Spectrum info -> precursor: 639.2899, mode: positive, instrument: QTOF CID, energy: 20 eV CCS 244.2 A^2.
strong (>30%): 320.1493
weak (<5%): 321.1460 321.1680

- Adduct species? [2M+H]+
- Monoisotopic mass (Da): 319.1420
- Neutral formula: C17H21NO5
